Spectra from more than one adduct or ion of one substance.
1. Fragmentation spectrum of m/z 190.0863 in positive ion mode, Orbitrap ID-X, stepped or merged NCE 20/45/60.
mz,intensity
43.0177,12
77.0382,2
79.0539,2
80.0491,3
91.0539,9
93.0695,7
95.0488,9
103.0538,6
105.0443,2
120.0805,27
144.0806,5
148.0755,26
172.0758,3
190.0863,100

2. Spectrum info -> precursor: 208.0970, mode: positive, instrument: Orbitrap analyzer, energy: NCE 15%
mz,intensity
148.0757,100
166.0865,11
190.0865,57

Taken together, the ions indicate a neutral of 207.0896 from 190.0863 as [M+H-H2O]+; 207.0897 from 208.0970 as [M+H]+.
formula	C11H13NO3
fragments	from the [M+H]+ precursor, 190.0865 C11H12NO2+; 166.0865 C9H12NO2+; 148.0757 C9H10NO+
smiles	CC(=O)Nc1c(C)cc(C)cc1C(=O)O
